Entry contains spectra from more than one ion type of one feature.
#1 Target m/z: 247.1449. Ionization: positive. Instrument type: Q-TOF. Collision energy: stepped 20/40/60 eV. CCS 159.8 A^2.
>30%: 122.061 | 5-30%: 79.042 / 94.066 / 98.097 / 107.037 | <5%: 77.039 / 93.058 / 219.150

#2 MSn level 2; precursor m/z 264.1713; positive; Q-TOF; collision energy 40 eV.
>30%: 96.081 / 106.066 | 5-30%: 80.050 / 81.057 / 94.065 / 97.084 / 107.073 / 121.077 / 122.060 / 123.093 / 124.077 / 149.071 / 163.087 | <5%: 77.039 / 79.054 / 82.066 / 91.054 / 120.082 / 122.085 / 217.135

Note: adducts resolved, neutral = 263.1642 from 247.1449 as [M+H-NH3]+, 263.1640 from 264.1713 as [M+H]+.
Formula: C14H21N3O2
Fragments: from the [M+H]+ precursor, 149.071 C8H9N2O+, 106.066 C7H8N+, 96.081 C6H10N+, 94.065 C6H8N+, 80.050 C5H6N+
Smiles: CCc1[nH]ccc1C(=O)NC1(C(N)=O)CCCCC1
